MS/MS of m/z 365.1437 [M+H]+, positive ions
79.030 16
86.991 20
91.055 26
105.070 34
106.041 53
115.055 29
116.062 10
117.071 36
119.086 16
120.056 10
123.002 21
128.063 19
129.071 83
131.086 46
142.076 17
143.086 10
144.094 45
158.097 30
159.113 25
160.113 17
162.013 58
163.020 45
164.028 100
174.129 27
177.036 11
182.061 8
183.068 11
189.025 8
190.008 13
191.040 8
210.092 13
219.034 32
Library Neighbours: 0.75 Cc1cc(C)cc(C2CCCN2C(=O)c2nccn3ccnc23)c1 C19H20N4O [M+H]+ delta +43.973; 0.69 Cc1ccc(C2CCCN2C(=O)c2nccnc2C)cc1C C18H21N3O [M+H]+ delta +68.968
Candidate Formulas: C20H20N4OS (+1.8 ppm), C12H21F5N4OS (+2.2 ppm), C18H30Cl2OS (-8.3 ppm), C13H27Cl2FN2O4 (+8.9 ppm); 100 CHNOPSFCl formulas within 10 ppm
Formula: C20H20N4OS
Precursor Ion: C20H21N4OS+
Fragments: 164.028 C7H6N3S+; 162.013 C7H4N3S+; 129.071 C10H9+
Groups: amide; benzene ring; thiazole; pyrimidine
Smiles: CC(C)c1cccc2c1CCN(C(=O)c1cnc(-c3ncccn3)s1)C2
Name: 5-(propan-2-yl)-2-[2-(pyrimidin-2-yl)-1,3-thiazole-5-carbonyl]-1,2,3,4-tetrahydroisoquinoline
Instrument: Bruker timsTOF Pro 2
Collision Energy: 60 eV
Ccs: 193.1
